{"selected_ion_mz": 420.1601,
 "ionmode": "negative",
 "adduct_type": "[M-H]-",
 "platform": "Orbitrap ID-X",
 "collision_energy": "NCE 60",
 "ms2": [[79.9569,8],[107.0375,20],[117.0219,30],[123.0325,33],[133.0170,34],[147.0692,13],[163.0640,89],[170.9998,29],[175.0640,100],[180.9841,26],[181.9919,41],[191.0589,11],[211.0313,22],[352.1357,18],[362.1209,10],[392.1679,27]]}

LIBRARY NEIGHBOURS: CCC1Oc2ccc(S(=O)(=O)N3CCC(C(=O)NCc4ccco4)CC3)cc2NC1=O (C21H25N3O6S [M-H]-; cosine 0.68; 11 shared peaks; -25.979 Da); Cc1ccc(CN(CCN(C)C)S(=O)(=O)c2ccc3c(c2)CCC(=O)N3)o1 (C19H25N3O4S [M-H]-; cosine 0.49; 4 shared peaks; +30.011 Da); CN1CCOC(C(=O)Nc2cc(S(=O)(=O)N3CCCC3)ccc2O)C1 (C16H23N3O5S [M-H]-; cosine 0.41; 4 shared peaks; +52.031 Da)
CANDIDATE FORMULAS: C20H27N3O5S (+0.6 ppm), C23H26F3NOS (-3.2 ppm), C19H32ClNO5S (-3.8 ppm), C13H24FN9O4S (+4.2 ppm); 72 CHNOPSFCl formulas within 5 ppm
FORMULA: C20H27N3O5S
FRAGMENTS: 181.9919 C7H4NO3S-; 175.0640 C10H9NO2-; 163.0640 C9H9NO2-
SMILES: CCC1Oc2ccc(S(=O)(=O)N3CCC(C(=O)N4CCCC4)CC3)cc2NC1=O
NAME: 2-ETHYL-6-{[4-(PYRROLIDINE-1-CARBONYL)PIPERIDIN-1-YL]SULFONYL}-3,4-DIHYDRO-2H-1,4-BENZOXAZIN-3-ONE
